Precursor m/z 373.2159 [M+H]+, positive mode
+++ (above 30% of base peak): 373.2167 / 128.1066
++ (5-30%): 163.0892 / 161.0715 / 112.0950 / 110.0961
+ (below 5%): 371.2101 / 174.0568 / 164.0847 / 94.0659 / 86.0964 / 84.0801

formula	C18H32N2O4S
fragments	174.0568 C7H12NO2S+, 128.1066 C7H14NO+, 110.0961 C7H12N+
smiles	CC1CN(CC(=O)N(C2CCCCC2)C2CCS(=O)(=O)C2)CC(C)O1
instrument	Bruker timsTOF Pro 2
collision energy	20/40/60 eV combined
ccs	196.1
